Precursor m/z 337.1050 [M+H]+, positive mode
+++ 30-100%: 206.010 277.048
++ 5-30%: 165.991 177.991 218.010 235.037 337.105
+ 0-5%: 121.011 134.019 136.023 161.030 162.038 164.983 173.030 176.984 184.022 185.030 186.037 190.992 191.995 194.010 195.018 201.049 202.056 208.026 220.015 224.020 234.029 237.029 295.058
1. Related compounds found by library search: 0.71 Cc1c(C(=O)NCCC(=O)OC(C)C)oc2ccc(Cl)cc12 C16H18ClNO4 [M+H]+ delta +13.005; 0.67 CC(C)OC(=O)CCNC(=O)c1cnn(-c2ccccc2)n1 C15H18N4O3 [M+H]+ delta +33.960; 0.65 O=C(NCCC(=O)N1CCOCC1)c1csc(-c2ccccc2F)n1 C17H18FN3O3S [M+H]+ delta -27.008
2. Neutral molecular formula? C16H20N2O2S2
3. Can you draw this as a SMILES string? CC(=O)N1CCc2sc(-c3csc(COC(C)C)n3)cc2C1
4. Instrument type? Bruker timsTOF Pro 2
5. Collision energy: stepped 20/40/60 eV
6. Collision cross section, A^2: 186.1
